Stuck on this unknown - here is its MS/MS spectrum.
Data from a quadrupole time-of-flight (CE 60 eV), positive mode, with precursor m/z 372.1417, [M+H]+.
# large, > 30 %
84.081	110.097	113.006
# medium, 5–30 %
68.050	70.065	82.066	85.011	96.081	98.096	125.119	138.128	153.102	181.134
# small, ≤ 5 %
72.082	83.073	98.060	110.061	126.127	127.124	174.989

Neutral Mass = 371.1337
Diagnostic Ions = 70.065 = pyrrolinium (proline/pyrrolidine immonium)
Formula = C16H25N3O3S2
Smiles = CC1C(N2CCCC2)CCN1C(=O)NCc1ccc(S(C)(=O)=O)s1
Name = N-[(5-methanesulfonylthiophen-2-yl)methyl]-2'-methyl-[1,3'-bipyrrolidine]-1'-carboxamide
